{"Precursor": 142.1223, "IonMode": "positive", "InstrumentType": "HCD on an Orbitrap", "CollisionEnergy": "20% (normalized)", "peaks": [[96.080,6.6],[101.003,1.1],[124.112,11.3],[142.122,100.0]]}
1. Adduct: [M+H]+
2. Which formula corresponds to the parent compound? C8H15NO
3. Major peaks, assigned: 124.112 C8H14N+; 96.080 C6H10N+
4. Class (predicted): Alkaloids and derivatives > Tropane alkaloids
5. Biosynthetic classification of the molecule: Alkaloids / Ornithine alkaloids / Tropane alkaloids
6. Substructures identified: alcohol, tertiary amine, piperidine, pyrrolidine
7. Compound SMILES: CN1C2CCC1CC(O)C2
8. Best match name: Tropine
9. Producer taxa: Duboisia myoporoides, Datura inoxia, Hyoscyamus albus, Datura stramonium, among others
